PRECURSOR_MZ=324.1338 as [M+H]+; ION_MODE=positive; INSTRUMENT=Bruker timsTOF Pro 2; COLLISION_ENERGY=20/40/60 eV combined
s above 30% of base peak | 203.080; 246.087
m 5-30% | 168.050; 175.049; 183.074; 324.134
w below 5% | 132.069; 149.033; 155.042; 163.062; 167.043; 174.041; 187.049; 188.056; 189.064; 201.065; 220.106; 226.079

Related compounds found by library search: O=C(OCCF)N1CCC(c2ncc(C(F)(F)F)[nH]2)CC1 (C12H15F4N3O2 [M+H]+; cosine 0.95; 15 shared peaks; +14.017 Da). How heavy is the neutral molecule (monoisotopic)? 323.1257. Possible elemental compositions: C13H17F4N3O2 (+2.6 ppm), C8H18ClF4N7 (+5.2 ppm), C8H20F3N5O3S (+8.1 ppm); 43 CHNOPSFCl formulas within 10 ppm. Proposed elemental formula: C13H17F4N3O2. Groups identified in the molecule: carbamate; piperidine; imidazole; trifluoromethyl. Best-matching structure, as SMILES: O=C(OCCCF)N1CCC(c2ncc(C(F)(F)F)[nH]2)CC1. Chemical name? 3-fluoropropyl 4-[5-(trifluoromethyl)-1H-imidazol-2-yl]piperidine-1-carboxylate.
